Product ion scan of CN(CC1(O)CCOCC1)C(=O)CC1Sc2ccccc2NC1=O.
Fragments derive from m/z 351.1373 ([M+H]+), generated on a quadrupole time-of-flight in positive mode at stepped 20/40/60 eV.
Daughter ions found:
mz,intensity,formula
128.107,19,C7H14NO+
136.022,65,C7H6NS+
146.119,2,C7H16NO2+
150.038,6,C8H8NS+
164.017,100,C8H6NOS+
178.033,3,C9H8NOS+
188.016,10,C10H6NOS+
206.027,73,C10H8NO2S+
333.128,73,C17H21N2O3S+
